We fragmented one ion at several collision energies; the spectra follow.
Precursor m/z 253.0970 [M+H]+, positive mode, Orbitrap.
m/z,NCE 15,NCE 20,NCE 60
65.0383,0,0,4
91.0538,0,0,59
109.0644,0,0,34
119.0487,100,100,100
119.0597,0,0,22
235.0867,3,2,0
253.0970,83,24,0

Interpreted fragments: 119.0597 C7H7N2+; 119.0487 C8H7O+; 91.0538 C7H7+. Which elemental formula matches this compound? C15H12N2O2. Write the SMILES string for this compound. Cc1ccc(C(=O)Nc2noc3ccccc23)cc1. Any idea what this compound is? BAMB-4.
